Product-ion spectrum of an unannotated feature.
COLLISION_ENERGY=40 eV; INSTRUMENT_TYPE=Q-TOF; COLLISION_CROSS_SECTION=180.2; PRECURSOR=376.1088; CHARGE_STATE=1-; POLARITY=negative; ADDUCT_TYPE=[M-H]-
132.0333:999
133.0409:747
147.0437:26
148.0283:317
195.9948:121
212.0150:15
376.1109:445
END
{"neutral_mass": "377.1158", "precursor_ion": "C16H18N5O4S-", "fragments": "133.0409 C7H5N2O-", "formula": "C16H19N5O4S", "rdbe": "10", "groups": "sulfonamide; benzene ring; imidazole; pyrazole", "smiles": "CCn1cc(C2OCCC2NS(=O)(=O)c2ccc3[nH]c(=O)[nH]c3c2)cn1"}
